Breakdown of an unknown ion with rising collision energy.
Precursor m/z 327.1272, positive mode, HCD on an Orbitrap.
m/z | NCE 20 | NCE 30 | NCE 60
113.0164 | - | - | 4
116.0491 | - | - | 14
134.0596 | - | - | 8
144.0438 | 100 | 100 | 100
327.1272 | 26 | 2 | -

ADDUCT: [M+H]+
FORMULA: C17H18N4OS
SMILES: O=C(NC1CCN(c2nccs2)CC1)c1ccc2cc[nH]c2c1
